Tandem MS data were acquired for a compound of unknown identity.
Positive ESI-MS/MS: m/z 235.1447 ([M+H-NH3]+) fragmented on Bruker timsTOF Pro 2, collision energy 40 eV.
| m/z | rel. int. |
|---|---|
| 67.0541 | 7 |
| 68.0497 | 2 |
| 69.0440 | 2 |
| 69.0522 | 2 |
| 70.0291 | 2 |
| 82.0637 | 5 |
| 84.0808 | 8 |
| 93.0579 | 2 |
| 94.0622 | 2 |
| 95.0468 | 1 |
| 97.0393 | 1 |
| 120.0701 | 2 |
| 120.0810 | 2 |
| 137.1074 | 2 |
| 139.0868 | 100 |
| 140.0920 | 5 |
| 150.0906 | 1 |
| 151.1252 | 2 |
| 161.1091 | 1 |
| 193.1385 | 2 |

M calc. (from [M+H-NH3]+): 235.1447 + 16.0193 = 251.1640 Da
Candidates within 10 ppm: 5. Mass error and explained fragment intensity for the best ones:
C10H22FN3O3 -2.2 ppm, 23%
C13H21N3O2 +2.4 ppm, 91%
C11H26NO3P -4.2 ppm, 76%
The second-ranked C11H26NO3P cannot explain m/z 84.0808, whereas C13H21N3O2 assigns it as C5H10N+.
Chosen: C13H21N3O2. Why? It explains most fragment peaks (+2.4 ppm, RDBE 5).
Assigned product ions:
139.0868 C7H11N2O+, loss of C6H8O
84.0808 C5H10N+, loss of C8H9NO2
82.0637 C5H8N+, loss of C8H11NO2
67.0541 C5H7+, loss of C8H12N2O2
Structure: NC1(CC(=O)N2CCN(C3CC3)C(=O)C2)CCC1 (C13H21N3O2).
